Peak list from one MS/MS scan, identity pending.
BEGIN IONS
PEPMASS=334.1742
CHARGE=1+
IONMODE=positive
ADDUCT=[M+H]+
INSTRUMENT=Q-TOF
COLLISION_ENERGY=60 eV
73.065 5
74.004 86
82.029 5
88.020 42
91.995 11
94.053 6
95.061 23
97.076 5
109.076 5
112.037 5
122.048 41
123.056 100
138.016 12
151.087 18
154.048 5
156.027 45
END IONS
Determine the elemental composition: C15H22F3N3O2. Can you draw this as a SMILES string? CCn1nc(C)c(C(=O)N2CC(C(F)(F)F)OC(C)(C)C2)c1C.
